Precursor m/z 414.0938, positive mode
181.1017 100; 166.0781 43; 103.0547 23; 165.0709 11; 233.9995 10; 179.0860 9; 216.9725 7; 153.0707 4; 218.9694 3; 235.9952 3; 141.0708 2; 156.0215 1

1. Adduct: [M+H]+
2. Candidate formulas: C22H20ClNO3S (+3.1 ppm), C14H15F4N3O7 (+4.6 ppm), C13H23ClF3NO6S (-5.2 ppm), C14H21F2N3O5S2 (-6.2 ppm); 220 CHNOPSFCl formulas within 10 ppm
3. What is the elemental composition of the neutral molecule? C22H20ClNO3S
4. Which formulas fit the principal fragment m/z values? 233.9995 C8H9ClNO3S+, 216.9725 C8H6ClO3S+, 181.1017 C14H13+, 179.0860 C14H11+, 103.0547 C8H7+
5. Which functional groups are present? amide; sulfone; benzene ring; aryl chloride
6. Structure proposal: CS(=O)(=O)c1ccc(Cl)c(C(=O)NC(Cc2ccccc2)c2ccccc2)c1
7. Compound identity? 2-chloro-N-(1,2-diphenylethyl)-5-methanesulfonylbenzamide
8. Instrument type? Bruker timsTOF Pro 2
9. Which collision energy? 40 eV
10. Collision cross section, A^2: 195.8
